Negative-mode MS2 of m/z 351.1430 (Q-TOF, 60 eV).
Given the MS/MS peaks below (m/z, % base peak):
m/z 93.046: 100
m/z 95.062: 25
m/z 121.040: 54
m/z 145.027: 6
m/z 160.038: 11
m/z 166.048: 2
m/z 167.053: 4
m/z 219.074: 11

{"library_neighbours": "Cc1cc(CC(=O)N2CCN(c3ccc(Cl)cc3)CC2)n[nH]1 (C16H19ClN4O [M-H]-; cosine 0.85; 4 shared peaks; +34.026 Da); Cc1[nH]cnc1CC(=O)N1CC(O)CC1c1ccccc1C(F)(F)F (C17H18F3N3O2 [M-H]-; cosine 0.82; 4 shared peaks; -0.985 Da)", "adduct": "[M-H]-", "neutral_mass": "352.1511", "formula": "C17H19F3N4O", "precursor_ion": "C17H18F3N4O-", "groups": "amide; aniline nitrogen; benzene ring; piperazine; pyrazole; trifluoromethyl", "smiles": "c1(C(F)(F)F)ccc(N2CCN(C(=O)Cc3cc(C)[nH]n3)CC2)cc1", "name": "2-(5-methyl-1H-pyrazol-3-yl)-1-{4-[4-(trifluoromethyl)phenyl]piperazin-1-yl}ethan-1-one"}
